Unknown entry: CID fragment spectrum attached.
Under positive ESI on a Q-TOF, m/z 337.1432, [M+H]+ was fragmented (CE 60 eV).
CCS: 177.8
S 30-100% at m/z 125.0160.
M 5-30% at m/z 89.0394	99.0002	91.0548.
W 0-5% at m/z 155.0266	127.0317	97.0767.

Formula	C16H21ClN4O2
Smiles	COc1cccc(Cl)c1CN1CCN(Cc2noc(C)n2)CC1
